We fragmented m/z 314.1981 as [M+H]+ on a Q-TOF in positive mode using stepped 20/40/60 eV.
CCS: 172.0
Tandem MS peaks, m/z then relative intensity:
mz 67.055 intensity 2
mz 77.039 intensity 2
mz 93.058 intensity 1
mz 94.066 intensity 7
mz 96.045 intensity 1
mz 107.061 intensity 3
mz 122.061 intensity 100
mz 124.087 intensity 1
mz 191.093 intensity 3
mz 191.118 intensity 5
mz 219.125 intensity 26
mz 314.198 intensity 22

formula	C17H23N5O
smiles	Cc1ccc(C(=O)N2CCC(N(C)Cc3ncccn3)C2)n1C
